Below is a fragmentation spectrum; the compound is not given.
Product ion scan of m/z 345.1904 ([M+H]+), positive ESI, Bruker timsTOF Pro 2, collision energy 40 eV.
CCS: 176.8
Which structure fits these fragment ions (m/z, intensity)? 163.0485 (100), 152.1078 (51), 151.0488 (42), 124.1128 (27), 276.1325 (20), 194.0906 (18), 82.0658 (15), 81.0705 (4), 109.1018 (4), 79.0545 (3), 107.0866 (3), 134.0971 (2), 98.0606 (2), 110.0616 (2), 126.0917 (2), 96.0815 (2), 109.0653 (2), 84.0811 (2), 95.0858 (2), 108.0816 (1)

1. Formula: C16H23F3N4O
2. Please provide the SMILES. C1CC1C1NCCCC1C(=O)N(C)Cc1nccn1CC(F)(F)F
3. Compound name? (2R,3R)-2-cyclopropyl-N-methyl-N-{[1-(2,2,2-trifluoroethyl)-1H-imidazol-2-yl]methyl}piperidine-3-carboxamide
